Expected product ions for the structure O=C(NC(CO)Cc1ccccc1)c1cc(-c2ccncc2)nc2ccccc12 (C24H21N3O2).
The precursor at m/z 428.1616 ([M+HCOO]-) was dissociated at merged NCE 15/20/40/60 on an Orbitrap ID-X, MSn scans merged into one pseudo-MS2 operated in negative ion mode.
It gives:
strong (>30%): 41.998 [CNO-] 205.076 382.154
medium (5-30%): 84.009 [C3H2NO2-] 204.068 248.082
weak (<5%): 176.071 [C10H10NO2-]
